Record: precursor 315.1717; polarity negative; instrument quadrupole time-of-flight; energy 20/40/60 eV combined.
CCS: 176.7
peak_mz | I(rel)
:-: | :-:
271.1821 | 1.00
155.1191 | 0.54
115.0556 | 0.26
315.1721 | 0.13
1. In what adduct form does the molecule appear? [M-H]-
2. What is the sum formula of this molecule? C18H24N2O3
3. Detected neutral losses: CO2 (carbon dioxide) to 271.1821
4. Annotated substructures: carboxylic acid, amide, tertiary amine, benzene ring, pyrrolidine
5. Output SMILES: CC1(C)CCN(CC(=O)NC2CC(C(=O)O)c3ccccc32)C1
